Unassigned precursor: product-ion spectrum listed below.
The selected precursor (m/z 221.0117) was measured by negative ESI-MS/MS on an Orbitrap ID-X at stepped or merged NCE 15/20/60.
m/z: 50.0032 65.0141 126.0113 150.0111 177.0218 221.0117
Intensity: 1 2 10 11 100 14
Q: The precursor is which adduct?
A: [M-H]-
Q: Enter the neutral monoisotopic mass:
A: 222.0196
Q: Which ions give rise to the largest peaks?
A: 177.0218 C9H6ClN2-
Q: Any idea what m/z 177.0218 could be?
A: C9H6ClN2-
Q: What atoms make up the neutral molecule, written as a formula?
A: C10H7ClN2O2
Q: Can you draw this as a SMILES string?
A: O=C(O)c1cnn(-c2cccc(Cl)c2)c1
